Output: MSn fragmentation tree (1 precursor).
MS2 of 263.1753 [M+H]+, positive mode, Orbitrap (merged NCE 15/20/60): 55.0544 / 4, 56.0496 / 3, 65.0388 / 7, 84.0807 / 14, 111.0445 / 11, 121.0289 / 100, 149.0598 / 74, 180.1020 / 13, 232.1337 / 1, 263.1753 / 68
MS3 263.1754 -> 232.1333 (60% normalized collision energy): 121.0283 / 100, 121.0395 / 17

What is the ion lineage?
C15H23N2O2+ -(CH5N)-> C14H18NO2+
- State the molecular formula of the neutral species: C15H22N2O2
- Which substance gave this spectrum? 4-ethoxy-N-methyl-N-piperidin-4-ylbenzamide
- What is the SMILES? CCOc1ccc(C(=O)N(C)C2CCNCC2)cc1
